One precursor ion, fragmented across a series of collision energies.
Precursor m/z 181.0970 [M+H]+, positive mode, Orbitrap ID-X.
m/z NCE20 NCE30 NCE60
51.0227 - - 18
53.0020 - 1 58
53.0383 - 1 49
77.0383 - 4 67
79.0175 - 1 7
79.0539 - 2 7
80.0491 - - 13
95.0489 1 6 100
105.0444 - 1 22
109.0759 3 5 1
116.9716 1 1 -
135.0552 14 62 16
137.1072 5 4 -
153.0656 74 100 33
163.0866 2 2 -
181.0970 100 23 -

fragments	153.0656 C7H9N2O2+; 135.0552 C7H7N2O+; 105.0444 C6H5N2+; 80.0491 C5H6N+
formula	C9H12N2O2
smiles	C(C)n1nc(C2CC2)cc1C(=O)O
